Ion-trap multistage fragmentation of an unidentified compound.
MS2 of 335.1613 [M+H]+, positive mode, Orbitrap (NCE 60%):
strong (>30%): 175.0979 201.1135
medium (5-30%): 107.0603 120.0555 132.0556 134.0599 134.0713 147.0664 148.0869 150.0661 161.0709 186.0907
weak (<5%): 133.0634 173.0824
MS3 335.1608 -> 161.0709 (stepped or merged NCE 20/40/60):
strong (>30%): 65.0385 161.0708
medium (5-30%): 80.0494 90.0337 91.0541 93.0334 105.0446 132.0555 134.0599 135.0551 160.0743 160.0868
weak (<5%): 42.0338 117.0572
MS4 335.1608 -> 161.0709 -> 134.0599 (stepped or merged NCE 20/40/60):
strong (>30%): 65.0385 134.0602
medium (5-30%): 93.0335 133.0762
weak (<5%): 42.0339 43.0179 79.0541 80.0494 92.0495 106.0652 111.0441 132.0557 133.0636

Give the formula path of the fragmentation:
C18H19N6O+ -(C9H10N4)-> C9H9N2O+ -(CHN)-> C8H8NO+
Proposed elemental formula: C18H18N6O
Q: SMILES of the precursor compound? Cc1cc2c(N3CCN(c4nc5ccccc5o4)CC3)nccn2n1
